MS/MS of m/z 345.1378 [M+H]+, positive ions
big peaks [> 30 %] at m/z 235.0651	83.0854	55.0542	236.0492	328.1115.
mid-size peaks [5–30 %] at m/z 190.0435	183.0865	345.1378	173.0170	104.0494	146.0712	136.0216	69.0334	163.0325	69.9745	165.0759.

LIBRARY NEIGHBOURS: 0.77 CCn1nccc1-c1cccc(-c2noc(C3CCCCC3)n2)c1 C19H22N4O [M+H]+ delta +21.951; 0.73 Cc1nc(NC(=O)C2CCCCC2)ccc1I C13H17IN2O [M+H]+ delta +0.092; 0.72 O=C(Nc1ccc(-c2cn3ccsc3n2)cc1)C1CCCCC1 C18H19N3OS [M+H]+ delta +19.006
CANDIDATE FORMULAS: C17H20N4O2S (-0.5 ppm), C11H19F3N4O5 (-0.7 ppm), C9H22ClFN8OS (-1.3 ppm), C12H15F3N8O (-4.6 ppm); 33 CHNOPSFCl formulas within 5 ppm
FORMULA: C17H20N4O2S
FRAGMENTS: 235.0651 C10H11N4OS+, 83.0854 C6H11+, 55.0542 C4H7+
SMILES: NC(=O)c1nc(Nc2ccccc2)sc1NC(=O)C1CCCCC1
INSTRUMENT: Orbitrap ID-X
COLLISION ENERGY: NCE 15/20/60 merged
